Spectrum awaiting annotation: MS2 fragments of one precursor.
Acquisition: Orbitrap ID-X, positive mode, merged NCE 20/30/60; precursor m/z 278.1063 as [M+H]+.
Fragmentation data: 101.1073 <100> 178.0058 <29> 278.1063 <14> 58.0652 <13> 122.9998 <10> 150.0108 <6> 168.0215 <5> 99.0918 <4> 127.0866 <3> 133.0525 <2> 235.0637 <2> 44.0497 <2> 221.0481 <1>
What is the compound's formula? C14H16ClN3O
Resolved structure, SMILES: C1CN(C(=O)c2cc3cc(Cl)ccc3[nH]2)CCN1C
